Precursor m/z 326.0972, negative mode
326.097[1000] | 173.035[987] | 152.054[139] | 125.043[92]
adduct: [M-H]-
candidate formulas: C8H19FN7O2PS (+0.7 ppm), C17H17N3O2S (+1.0 ppm), C10H22N3O5PS (+8.2 ppm); 56 CHNOPSFCl formulas within 10 ppm
formula: C17H17N3O2S
rdbe: 11
smiles: O=C1NCc2ccc(NC(=O)c3scnc3C3CCCC3)cc21
instrument: Bruker timsTOF Pro 2
collision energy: 20 eV
ccs: 183.9
